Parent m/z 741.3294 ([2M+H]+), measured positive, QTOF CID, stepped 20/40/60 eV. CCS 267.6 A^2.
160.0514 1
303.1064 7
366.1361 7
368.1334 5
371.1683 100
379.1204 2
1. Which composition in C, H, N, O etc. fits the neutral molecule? C20H20F2N4O
2. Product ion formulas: 371.1683 C20H21F2N4O+
